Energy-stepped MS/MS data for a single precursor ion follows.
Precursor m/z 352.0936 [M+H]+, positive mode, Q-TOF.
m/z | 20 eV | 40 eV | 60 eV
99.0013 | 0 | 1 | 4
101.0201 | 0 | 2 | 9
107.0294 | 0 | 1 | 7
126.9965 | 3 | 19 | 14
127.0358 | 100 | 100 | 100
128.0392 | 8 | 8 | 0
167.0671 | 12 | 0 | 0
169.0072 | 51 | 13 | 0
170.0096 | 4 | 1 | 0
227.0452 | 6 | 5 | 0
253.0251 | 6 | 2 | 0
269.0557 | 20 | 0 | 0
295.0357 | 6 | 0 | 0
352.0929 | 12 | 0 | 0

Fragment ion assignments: 169.0072 C6H5N2O2S+, 167.0671 C10H9F2+, 127.0358 C7H5F2+, 126.9965 C4H3N2OS+. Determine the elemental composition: C16H15F2N3O2S. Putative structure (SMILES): CC(=O)Nc1nc(C(=O)N(Cc2ccc(F)cc2F)C2CC2)cs1. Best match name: N-cyclopropyl-N-[(2,4-difluorophenyl)methyl]-2-acetamido-1,3-thiazole-4-carboxamide.
